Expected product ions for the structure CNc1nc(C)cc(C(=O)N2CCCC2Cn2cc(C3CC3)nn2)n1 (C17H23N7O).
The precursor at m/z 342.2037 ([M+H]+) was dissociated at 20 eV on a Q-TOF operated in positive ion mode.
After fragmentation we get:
148.113 [4]
231.125 [2] = C12H15N4O+
233.141 [100] = C12H17N4O+
314.199 [8]
342.205 [8] = C17H24N7O+
